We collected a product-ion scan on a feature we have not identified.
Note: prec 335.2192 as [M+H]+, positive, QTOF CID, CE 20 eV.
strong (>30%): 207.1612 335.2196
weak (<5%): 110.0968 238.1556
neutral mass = 334.2117
precursor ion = C16H27N6O2+
fragments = 207.1612 C11H19N4+
formula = C16H26N6O2
smiles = COCCc1noc(CN2CCCC(Cn3nc(C)nc3C)C2)n1
